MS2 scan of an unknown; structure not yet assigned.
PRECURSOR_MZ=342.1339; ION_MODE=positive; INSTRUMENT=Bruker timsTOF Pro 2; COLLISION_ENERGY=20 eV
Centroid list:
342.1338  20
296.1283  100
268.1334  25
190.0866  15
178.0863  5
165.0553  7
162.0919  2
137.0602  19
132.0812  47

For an [M+H]+ ion, the uncharged species has mass 342.1339 - 1.0073 = 341.1266 Da.
Formula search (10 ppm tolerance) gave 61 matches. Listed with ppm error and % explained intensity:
C19H19NO5 +0.9 ppm, 100%
C12H19N7O3S -1.1 ppm, 100%
C16H20FNO6 -2.5 ppm, 100%
Tied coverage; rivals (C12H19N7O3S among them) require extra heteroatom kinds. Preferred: C19H19NO5, +0.9 ppm, RDBE 11.
Annotated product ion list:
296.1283 C18H18NO3+, loss of formic acid (or H2O + CO) (CH2O2)
268.1334 C17H18NO2+, loss of C2H2O3
190.0866 C11H12NO2+, loss of C8H8O3
178.0863 C10H12NO2+, loss of C9H8O3
165.0553 C9H9O3+, loss of C10H11NO2
137.0602 C8H9O2+, loss of C11H11NO3
132.0812 C9H10N+, loss of C10H10O5
Formula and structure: C19H19NO5; COc1cccc(OCC(=O)N2CCc3ccccc3C2C(=O)O)c1
